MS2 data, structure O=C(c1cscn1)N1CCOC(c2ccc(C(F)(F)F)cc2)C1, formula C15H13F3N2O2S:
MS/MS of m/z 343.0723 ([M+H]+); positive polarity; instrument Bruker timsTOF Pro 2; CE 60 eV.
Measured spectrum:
111.986 100
83.991 35 C3H2NS+
111.002 6
159.042 6 C8H6F3+
177.052 6 C8H8F3O+
165.052 6
130.066 6
128.062 4 C10H8+
151.035 4 C9H5F2+
133.046 4
113.982 4
144.082 3
CCS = 175.2
